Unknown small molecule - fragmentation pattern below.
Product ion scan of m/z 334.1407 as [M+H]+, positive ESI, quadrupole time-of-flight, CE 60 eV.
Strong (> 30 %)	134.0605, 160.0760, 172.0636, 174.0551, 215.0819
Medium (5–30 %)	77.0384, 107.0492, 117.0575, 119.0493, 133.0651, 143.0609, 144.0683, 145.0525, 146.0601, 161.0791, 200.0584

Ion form [M+H]+; neutral M computed as 334.1407 - 1.0073 = 333.1334.
52 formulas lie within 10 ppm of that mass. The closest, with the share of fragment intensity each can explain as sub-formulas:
C16H19N3O5 +2.9 ppm, 100%
C14H16FN7O2 -4.6 ppm, 100%
C10H20N7O4P +6.0 ppm, 98%
Parsimony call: C16H19N3O5 (+2.9 ppm, RDBE 9) beats C14H16FN7O2, which covers the fragments equally but needs more heteroatom kinds.
Going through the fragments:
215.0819 C12H11N2O2+, loss of C4H9NO3
200.0584 C11H8N2O2+, loss of C5H12NO3
172.0636 C10H8N2O+, loss of C6H12NO4
144.0683 C9H8N2+, loss of C7H12NO5
143.0609 C9H7N2+, loss of C7H13NO5
107.0492 C7H7O+, loss of C9H13N3O4
77.0384 C6H5+, loss of C10H15N3O5; phenyl
Explained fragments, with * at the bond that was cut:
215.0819 *C(=O)c1nc(-c2cccc(OC)c2)[nH]c1C
107.0492 *c1cccc(OC)c1
77.0384 *c1cccc(*)c1
These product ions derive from COc1cccc(-c2nc(C(=O)NCC(C)(O)C(=O)O)c(C)[nH]2)c1, molecular formula C16H19N3O5.
Similar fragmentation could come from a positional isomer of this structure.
